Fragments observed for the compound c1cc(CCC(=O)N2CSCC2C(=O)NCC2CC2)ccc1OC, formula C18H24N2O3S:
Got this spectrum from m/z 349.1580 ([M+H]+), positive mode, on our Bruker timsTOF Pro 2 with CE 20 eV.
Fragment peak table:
    88.023 83 [C3H6NS+]
    121.066 56 [C8H9O+]
    163.076 17 [C10H11O2+]
    187.091 100 [C8H15N2OS+]
    250.090 87 [C13H16NO2S+]
    278.085 79 [C14H16NO3S+]
CCS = 178.7
